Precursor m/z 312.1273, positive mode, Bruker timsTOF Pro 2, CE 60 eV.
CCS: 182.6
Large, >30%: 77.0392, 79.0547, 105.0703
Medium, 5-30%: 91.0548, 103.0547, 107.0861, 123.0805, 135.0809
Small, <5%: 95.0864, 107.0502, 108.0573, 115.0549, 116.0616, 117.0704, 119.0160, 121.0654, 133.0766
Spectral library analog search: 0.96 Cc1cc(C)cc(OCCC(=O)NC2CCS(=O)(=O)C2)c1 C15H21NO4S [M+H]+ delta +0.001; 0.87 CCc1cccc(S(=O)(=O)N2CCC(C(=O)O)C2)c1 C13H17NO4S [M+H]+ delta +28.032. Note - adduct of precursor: [M+H]+. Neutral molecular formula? C15H21NO4S. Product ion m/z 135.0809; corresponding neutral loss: C6H11NO3S. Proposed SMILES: Cc1ccc(OCCC(=O)NC2CCS(=O)(=O)C2)cc1C. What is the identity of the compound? 3-(3,4-dimethylphenoxy)-N-(1,1-dioxo-1lambda6-thiolan-3-yl)propanamide.
